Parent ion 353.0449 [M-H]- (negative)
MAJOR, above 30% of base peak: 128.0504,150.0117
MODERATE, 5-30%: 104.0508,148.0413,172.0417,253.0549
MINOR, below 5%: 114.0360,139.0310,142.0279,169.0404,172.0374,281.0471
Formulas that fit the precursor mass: C17H11ClN4O3 (+0.6 ppm), C15H16ClN2O4P (-4.1 ppm), C15H15O8P (+4.9 ppm), C11H13ClF2N4O5 (-5.9 ppm), C12H8F6N4O2 (-8.4 ppm); 151 CHNOPSFCl formulas within 10 ppm. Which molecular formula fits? C17H11ClN4O3. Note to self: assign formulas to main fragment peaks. 148.0413 C8H6NO2-, 104.0508 C7H6N-. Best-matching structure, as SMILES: O=C(Nc1ccc2c(c1)C(=O)OC2)c1cn(-c2cccc(Cl)c2)nn1. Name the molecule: 1-(3-chlorophenyl)-N-(3-oxo-1,3-dihydro-2-benzofuran-5-yl)-1H-1,2,3-triazole-4-carboxamide. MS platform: Bruker timsTOF Pro 2. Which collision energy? 40 eV. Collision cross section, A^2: 187.0.
